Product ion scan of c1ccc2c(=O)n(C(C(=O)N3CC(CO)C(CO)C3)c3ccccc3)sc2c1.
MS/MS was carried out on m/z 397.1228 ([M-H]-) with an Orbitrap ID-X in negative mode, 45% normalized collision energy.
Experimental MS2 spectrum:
# STRONG (>30%)
80.0499 [C5H6N-] 213.0370 224.0532 [C14H10NS-] 266.0843
# MEDIUM (5-30%)
109.0113 130.0867 [C6H12NO2-] 196.0348
